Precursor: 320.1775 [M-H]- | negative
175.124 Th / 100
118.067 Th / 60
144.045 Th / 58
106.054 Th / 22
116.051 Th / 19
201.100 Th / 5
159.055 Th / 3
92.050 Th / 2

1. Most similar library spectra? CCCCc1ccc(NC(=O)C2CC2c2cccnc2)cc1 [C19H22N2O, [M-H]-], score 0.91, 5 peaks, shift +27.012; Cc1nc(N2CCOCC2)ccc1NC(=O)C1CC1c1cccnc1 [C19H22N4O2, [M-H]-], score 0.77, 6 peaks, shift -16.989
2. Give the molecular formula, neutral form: C20H23N3O
3. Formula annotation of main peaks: 175.124 C11H15N2-; 144.045 C9H6NO-; 118.067 C8H8N-
4. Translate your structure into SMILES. O=C(Nc1cccc(NC2CCCC2)c1)C1CC1c1cccnc1
5. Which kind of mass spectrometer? Bruker timsTOF Pro 2
6. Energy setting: 40 eV
7. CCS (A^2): 193.8
